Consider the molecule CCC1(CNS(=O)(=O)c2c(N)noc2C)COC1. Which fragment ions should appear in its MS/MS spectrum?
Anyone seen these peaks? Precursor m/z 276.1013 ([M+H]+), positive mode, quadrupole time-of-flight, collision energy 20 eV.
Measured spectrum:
161.002:100[C4H5N2O3S+] 190.028:85[C5H8N3O3S+] 178.029:22[C4H8N3O3S+] 173.003:20[C5H5N2O3S+] 179.013:8 97.089:6[C6H11N+] 99.082:5[C6H11O+] 99.056:4[C4H7N2O+] 81.070:3[C6H9+] 82.065:2[C5H8N+]
Collision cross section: 155.6
